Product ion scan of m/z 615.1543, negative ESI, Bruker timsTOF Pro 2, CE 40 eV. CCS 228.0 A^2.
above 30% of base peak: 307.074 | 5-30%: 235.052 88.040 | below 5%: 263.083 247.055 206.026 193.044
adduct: [2M-H]-
neutral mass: 308.0806
formula: C12H15F3N2O2S
groups: carboxylic acid, tertiary amine, piperidine, thiazole, trifluoromethyl
smiles: O=C(O)CCN1CCCC(c2nc(C(F)(F)F)cs2)C1
